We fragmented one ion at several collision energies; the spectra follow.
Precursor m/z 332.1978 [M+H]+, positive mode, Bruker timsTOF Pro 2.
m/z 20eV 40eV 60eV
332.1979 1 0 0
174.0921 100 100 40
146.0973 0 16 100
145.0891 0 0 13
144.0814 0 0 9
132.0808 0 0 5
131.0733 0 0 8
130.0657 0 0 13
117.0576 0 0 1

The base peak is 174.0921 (C11H12NO+) when the collision energy is low and 146.0973 (C10H12N+) when it is high.
1. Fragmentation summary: 174.0921 C11H12NO+, 146.0973 C10H12N+, 145.0891 C10H11N+, 130.0657 C9H8N+
2. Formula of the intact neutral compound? C18H25N3O3
3. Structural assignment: CC(=O)NCC1CN(Cc2ccc3c(c2)CCC(=O)N3C)CCO1
